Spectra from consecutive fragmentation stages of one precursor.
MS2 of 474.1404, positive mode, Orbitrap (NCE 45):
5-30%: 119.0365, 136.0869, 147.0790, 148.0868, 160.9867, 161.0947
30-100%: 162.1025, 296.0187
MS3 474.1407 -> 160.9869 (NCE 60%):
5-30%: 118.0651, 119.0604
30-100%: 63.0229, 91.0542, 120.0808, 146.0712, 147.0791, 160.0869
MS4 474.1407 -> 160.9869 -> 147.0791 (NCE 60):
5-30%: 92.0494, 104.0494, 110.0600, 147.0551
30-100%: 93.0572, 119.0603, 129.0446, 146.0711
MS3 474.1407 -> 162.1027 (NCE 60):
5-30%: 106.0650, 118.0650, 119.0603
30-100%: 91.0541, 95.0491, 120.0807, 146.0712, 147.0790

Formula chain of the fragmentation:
C22H22F2N5O3S+ -(C16H19N5O2)-> C6H3F2OS+
C22H22F2N5O3S+ -(C13H10F2N2O3S)-> C9H12N3+
Question: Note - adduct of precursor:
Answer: [M+H]+
Question: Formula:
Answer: C22H21F2N5O3S
Question: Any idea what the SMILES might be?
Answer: Nc1nccc(C2CCCN(C(=O)c3cccc(NS(=O)(=O)c4ccc(F)c(F)c4)c3)C2)n1
